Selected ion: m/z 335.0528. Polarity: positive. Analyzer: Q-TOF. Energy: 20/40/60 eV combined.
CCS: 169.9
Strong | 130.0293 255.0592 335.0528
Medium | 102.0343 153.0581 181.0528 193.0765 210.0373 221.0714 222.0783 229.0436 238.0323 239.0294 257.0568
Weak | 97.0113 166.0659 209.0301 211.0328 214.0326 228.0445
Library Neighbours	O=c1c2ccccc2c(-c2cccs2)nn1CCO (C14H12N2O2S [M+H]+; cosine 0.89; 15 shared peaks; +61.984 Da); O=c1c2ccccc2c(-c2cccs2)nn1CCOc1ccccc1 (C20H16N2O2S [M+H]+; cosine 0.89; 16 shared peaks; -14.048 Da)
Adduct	[M+H]+
Formula	C15H14N2O3S2
Smiles	CS(=O)(=O)CCn1nc(-c2cccs2)c2ccccc2c1=O
